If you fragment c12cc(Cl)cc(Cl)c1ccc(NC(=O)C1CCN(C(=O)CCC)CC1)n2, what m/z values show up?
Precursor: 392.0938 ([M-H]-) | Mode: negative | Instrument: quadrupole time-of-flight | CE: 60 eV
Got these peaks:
Peak m/z: 175.0061,183.9722,210.9838,211.9666
Height: 109,191,999,35
label: C9H4ClN2-,-,C9H5Cl2N2-,-
